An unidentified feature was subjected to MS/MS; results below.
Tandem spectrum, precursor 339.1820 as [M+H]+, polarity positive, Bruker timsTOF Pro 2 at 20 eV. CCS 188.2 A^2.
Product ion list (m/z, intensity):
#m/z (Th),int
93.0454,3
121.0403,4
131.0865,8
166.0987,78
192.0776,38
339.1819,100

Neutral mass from [M+H]+: 339.1820 - 1.0073 = 338.1747 Da.
Accurate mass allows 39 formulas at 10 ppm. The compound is C19H22N4O2 (+1.3 ppm, 11 rings plus double bonds).
Given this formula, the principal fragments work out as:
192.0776 C9H10N3O2+, loss of C10H13N
166.0987 C8H12N3O+, loss of C11H11NO
131.0865 C10H11+, loss of C9H12N4O2
121.0403 C6H5N2O+, loss of C13H18N2O
Product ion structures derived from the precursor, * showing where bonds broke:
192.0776 *C(=O)Nc1ccnc(C(=O)N(C)C)c1
166.0987 *Nc1ccnc(C(=O)N(C)C)c1
131.0865 *Cc1ccc(C2CC2)cc1
Conclusion: 4-({[(4-cyclopropylphenyl)methyl]carbamoyl}amino)-N,N-dimethylpyridine-2-carboxamide, C19H22N4O2, CN(C)C(=O)c1cc(NC(=O)NCc2ccc(C3CC3)cc2)ccn1.
